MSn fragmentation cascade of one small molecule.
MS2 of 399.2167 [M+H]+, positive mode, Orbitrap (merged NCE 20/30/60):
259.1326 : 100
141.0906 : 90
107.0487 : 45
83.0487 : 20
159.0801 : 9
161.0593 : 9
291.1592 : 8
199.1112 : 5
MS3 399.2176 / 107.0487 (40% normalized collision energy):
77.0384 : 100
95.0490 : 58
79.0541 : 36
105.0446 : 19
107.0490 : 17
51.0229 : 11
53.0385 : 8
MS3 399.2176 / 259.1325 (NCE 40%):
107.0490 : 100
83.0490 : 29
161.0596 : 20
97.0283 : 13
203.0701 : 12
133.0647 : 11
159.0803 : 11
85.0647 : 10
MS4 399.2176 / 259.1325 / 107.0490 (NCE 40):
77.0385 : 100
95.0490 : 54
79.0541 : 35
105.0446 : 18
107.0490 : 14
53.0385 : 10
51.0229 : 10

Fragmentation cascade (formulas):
C24H31O5+, minus C17H24O4 gives C7H7O+
C24H31O5+, minus C8H12O2 gives C16H19O3+, minus C9H12O2 gives C7H7O+
Formula	C24H30O5
Smiles	COc1ccccc1C1C2=C(CC(C)(C)CC2=O)OC2(O)CC(C)(C)CC(=O)C12
